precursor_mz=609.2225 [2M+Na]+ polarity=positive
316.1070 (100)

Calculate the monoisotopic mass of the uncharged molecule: 293.1164
From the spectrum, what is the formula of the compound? C17H15N3O2
Instrument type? Bruker timsTOF Pro 2
Which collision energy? 20 eV
Collision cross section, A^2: 227.2
